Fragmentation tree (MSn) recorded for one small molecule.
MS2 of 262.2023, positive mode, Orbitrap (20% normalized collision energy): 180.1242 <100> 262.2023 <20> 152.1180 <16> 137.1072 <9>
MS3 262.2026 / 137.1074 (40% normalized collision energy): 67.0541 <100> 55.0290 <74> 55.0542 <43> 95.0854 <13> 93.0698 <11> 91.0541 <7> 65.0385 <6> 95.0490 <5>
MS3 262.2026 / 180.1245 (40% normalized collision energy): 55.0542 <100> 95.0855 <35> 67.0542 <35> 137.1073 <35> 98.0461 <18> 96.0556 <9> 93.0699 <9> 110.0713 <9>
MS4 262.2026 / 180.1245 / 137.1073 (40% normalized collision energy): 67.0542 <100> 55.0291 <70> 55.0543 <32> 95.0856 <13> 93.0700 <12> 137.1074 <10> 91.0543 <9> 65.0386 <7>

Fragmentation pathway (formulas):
C14H24N5+, minus C6H10 gives C8H14N5+, minus HN3 gives C8H13N2+
Adduct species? [M+H]+
From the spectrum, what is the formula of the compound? C14H23N5
Identify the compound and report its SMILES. C1CCCCC1n1nnnc1N1CCC(C2CC2)C1
